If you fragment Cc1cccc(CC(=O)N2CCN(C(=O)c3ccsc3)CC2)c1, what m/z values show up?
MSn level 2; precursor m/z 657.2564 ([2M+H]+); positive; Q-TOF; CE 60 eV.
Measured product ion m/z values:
BEGIN PEAKS
peak 110.989 I=1.00
peak 197.075 I=0.62
peak 105.071 I=0.22
peak 154.033 I=0.04
peak 199.087 I=0.03
END PEAKS
